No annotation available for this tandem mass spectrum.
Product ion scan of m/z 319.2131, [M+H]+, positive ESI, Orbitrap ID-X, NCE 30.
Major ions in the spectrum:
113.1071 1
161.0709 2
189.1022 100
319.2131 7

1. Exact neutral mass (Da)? 318.2056
2. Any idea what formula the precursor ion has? C17H27N4O2+
3. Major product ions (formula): 189.1022 C11H13N2O+
4. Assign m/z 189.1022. C11H13N2O+
5. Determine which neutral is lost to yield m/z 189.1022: C6H14N2O
6. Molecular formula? C17H26N4O2
7. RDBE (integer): 7
8. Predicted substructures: amide, alcohol, tertiary amine, pyridine, piperidine, piperazine
9. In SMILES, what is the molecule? O=C(c1cccnc1N1CCCCC1)N1CCN(CCO)CC1
